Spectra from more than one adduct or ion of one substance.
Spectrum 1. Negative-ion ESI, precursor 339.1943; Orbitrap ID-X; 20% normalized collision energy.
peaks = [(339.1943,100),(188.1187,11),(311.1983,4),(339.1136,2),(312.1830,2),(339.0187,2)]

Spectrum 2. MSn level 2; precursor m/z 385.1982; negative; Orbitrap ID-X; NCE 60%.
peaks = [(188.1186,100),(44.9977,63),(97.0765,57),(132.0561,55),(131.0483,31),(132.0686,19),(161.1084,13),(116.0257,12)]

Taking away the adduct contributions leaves 340.2016 from 339.1943 as [M-H]-; 340.2000 from 385.1982 as [M+HCOO]-.
Question: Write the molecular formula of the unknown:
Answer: C18H24N6O
Question: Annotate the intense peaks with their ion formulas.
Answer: from the [M-H]- precursor, 311.1983 C17H23N6-; 188.1187 C11H14N3-
Question: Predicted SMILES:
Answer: CCC(C)n1ncc2c(C(=O)Nc3c(C)nn(C)c3C)cc(C)nc21
Question: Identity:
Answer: 1-(butan-2-yl)-6-methyl-N-(1,3,5-trimethyl-1H-pyrazol-4-yl)-1H-pyrazolo[3,4-b]pyridine-4-carboxamide
